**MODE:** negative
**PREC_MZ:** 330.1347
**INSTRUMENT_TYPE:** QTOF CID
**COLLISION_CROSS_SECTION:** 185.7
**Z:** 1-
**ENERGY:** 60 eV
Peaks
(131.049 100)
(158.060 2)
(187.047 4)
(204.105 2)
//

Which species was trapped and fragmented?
[M-H-H2O]-
Composition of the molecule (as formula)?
C19H19N5O2
Which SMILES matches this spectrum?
N#CCC1(CN2C(=O)CCc3cc(NC(=O)c4cn[nH]c4)ccc32)CC1
